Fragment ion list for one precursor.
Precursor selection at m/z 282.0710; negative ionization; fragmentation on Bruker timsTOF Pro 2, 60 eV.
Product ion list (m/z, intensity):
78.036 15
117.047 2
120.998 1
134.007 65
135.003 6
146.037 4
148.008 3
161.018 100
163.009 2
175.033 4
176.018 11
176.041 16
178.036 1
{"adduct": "[M-H]-", "formula": "C15H13N3OS", "smiles": "CCc1ccc2nc(NC(=O)c3ccncc3)sc2c1"}
